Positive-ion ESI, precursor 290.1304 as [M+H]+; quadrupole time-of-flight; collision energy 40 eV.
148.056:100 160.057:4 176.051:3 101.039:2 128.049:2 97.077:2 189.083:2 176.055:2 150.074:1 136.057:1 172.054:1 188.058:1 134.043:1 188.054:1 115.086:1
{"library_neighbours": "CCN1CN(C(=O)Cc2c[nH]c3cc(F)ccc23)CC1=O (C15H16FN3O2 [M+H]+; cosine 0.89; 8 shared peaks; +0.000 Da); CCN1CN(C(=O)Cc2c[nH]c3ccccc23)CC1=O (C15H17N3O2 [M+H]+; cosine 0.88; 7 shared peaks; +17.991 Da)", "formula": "C15H16FN3O2", "precursor_ion": "C15H17FN3O2+", "groups": "amide, lactam, benzene ring, indole, aryl fluoride", "smiles": "CCN1CN(C(=O)Cc2c[nH]c3ccc(F)cc23)CC1=O", "name": "3-ethyl-1-[2-(5-fluoro-1H-indol-3-yl)acetyl]imidazolidin-4-one"}
